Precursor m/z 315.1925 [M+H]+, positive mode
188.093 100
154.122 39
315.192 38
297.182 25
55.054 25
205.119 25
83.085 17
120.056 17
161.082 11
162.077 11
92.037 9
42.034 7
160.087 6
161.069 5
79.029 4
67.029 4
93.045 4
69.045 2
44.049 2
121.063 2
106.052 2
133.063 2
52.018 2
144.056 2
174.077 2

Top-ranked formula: C16H22N6O
Identify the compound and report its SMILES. O=C(NCCNc1ccc(-n2cccn2)nn1)C1CCCCC1
Instrument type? Orbitrap ID-X, MSn scans merged into one pseudo-MS2
Energy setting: stepped or merged NCE 20/30/40/60
